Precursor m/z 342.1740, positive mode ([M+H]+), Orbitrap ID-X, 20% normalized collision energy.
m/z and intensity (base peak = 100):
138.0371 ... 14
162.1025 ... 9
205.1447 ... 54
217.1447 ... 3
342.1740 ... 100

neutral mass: 341.1674
precursor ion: C18H24N5S+
fragments: 205.1447 C11H17N4+, 162.1025 C9H12N3+, 138.0371 C7H8NS+
formula: C18H23N5S
smiles: c1cc(N2CCN(Cc3nc4c(s3)CCC4)CC2)nnc1C1CC1
